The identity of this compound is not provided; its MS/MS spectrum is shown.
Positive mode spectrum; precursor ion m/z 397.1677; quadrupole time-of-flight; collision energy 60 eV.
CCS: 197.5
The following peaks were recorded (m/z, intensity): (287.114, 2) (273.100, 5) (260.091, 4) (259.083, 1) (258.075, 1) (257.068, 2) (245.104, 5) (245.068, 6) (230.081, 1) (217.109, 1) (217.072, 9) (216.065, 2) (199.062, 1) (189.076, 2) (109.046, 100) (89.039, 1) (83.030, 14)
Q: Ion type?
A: [M+H]+
Q: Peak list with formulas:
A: 273.100 C13H13N4O3+, 260.091 C12H12N4O3+, 245.068 C11H9N4O3+, 217.072 C10H9N4O2+, 109.046 C7H6F+
Q: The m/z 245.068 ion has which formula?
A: C11H9N4O3+
Q: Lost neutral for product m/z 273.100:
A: C8H9F
Q: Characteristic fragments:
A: 109.046 = fluorobenzyl
Q: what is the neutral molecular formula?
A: C21H21FN4O3
Q: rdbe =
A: 13
Q: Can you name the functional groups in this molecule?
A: methoxy; benzene ring; pyrimidine; aryl fluoride
Q: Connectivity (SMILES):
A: CCCc1nc2c3cc(OC)c(OC)cc3n(Cc3cccc(F)c3)c(=O)n2n1
